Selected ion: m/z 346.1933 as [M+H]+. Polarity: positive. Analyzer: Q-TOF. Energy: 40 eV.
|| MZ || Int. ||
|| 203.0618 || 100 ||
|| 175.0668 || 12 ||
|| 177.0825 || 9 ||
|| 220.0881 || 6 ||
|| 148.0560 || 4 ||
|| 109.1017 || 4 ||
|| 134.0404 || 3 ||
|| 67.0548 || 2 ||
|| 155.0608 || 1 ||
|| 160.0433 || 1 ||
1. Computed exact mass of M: 345.1853
2. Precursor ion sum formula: C19H25FN3O2+
3. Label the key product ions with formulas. 220.0881 C11H11FN3O+, 203.0618 C11H8FN2O+, 177.0825 C10H10FN2+, 175.0668 C10H8FN2+, 148.0560 C9H7FN+
4. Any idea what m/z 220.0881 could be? C11H11FN3O+
5. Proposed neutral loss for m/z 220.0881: C8H14O
6. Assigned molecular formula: C19H24FN3O2
7. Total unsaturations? 9
8. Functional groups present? amide; alcohol; benzene ring; pyrazole; aryl fluoride
9. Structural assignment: c1c(-c2cnn(C)c2)ccc(F)c1C(=O)NCCC1CCCCC1O
